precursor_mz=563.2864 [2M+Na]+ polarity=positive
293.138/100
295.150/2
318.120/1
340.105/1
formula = C15H18N4O
precursor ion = C30H36N8NaO2+
instrument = Bruker timsTOF Pro 2
collision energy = 20 eV
ccs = 244.2
